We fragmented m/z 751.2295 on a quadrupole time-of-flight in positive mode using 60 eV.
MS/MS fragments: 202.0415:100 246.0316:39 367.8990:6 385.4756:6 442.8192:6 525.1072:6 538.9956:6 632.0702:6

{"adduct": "[2M+Na]+", "formula": "C16H20N4O4S", "rdbe": "9"}
